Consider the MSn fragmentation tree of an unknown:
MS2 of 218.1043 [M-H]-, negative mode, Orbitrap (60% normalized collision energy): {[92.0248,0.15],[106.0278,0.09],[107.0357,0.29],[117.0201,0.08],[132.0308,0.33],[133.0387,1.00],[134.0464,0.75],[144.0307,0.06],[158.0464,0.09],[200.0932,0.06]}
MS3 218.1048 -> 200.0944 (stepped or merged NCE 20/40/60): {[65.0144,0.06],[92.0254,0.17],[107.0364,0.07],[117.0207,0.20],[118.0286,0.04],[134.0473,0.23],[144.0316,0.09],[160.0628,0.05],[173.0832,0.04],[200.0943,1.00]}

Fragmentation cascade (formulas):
C10H12N5O- -(H2O)-> C10H10N5-
1. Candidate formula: C10H13N5O
2. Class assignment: Organoheterocyclic compounds / Imidazopyrimidines
3. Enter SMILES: CC(=CCNc1ncnc2nc[nH]c12)CO
4. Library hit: trans-Zeatin
5. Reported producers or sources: Zea mays, Solanum lycopersicum, Arabidopsis thaliana and others
